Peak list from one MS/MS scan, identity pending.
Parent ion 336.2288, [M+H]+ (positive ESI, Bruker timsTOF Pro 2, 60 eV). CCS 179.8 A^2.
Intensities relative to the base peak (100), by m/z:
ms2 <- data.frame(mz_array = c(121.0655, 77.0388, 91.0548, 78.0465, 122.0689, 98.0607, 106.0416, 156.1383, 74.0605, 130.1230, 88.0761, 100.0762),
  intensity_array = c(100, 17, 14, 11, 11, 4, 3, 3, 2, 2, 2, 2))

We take [M+H]+, so the intact neutral weighs 336.2288 - 1.0073 = 335.2215 Da.
Exam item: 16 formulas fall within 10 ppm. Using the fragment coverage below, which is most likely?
C18H29N3O3 +1.9 ppm, 100%
C16H26FN7 -5.5 ppm, 94%
C14H25N9O +9.9 ppm, 94%
Assigned: C18H29N3O3; ppm error +1.9; rings + double bonds 6.
Candidate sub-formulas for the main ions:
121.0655 C8H9O+, loss of C10H21N3O2; methoxybenzyl
98.0607 C5H8NO+, loss of C13H22N2O2
91.0548 C7H7+, loss of C11H23N3O3; benzyl/tropylium
78.0465 C6H6+, loss of C12H24N3O3
77.0388 C6H5+, loss of C12H25N3O3; phenyl
Likely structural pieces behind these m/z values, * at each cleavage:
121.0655 *Cc1ccc(OC)cc1
91.0548 *Cc1ccc(*)cc1
78.0465 *c1ccc(*)cc1
77.0388 *c1ccc(*)cc1
Thus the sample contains 3-[(4-methoxyphenyl)methyl]-1-{[4-(2-methylpropyl)morpholin-2-yl]methyl}urea (C18H29N3O3), drawn as COc1ccc(CNC(=O)NCC2CN(CC(C)C)CCO2)cc1.
